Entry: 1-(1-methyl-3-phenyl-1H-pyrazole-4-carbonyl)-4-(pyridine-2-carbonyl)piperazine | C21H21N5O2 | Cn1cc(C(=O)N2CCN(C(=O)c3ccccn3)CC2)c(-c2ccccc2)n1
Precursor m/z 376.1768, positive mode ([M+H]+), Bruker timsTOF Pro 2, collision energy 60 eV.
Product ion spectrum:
strong | 185.0717 [C11H9N2O+]
medium | 77.0395 [C6H5+] / 116.0502 / 128.0629 / 130.0295 [C8H4NO+] / 130.0657 / 142.0530 [C9H6N2+] / 144.0451 [C9H6NO+]
weak | 89.0395 / 103.0550 / 127.0549 / 128.0501 [C9H6N+] / 156.0689 [C10H8N2+] / 157.0764 [C10H9N2+] / 158.0604 [C10H8NO+]
CCS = 181.8
